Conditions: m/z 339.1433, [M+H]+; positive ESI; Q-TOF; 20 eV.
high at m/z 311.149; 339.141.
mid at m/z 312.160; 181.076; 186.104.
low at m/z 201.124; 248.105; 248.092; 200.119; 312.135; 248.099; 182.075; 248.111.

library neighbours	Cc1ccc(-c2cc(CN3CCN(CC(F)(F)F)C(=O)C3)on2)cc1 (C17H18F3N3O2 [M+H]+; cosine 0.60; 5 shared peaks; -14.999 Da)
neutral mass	338.1354
candidate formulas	C11H15FN10O2 (-1.0 ppm), C16H17F3N4O (+1.7 ppm), C17H26Cl2F2 (-5.7 ppm), C10H20ClFN8O2 (-6.4 ppm), C11H18N10OS (-7.5 ppm); 56 CHNOPSFCl formulas within 10 ppm
formula	C16H17F3N4O
neutral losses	CO (carbon monoxide) to 311.149
smiles	Cc1nc(CN2CCN(CC(F)(F)F)C(=O)C2)nc2ccccc12
name	4-[(4-methylquinazolin-2-yl)methyl]-1-(2,2,2-trifluoroethyl)piperazin-2-one
